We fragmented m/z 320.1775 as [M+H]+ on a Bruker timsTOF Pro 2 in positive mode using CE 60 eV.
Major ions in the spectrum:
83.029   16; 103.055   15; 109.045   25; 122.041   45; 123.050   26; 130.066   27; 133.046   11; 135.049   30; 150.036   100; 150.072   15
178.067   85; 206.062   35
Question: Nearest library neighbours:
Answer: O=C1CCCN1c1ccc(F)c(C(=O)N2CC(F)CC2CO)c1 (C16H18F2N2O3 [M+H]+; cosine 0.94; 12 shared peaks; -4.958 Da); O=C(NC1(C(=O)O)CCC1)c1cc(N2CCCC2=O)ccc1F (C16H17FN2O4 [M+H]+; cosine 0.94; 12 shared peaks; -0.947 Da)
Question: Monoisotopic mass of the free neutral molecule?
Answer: 319.1696
Question: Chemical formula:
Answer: C17H22FN3O2
Question: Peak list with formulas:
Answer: 178.067 C10H9FNO+; 150.036 C8H5FNO+; 122.041 C7H5FN+
Question: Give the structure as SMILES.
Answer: C1(=O)CCCN1c1ccc(F)c(C(=O)N2CC(C)NC(C)C2)c1
